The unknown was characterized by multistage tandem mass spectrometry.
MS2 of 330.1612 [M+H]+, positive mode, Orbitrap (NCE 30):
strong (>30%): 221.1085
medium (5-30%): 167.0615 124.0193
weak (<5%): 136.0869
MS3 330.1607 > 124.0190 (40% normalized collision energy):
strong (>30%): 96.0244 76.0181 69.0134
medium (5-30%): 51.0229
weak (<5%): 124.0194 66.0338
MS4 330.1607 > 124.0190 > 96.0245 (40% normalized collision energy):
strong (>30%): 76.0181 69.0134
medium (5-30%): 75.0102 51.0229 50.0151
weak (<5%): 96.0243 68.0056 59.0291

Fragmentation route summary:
C18H21FN3O2+ -(C12H18N2O)-> C6H3FNO+ -(CO)-> C5H3FN+
Q: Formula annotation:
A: C18H20FN3O2
Q: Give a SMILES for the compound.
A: c1(C)cccc(OCC2CCCN(C(=O)c3ccncc3F)C2)n1
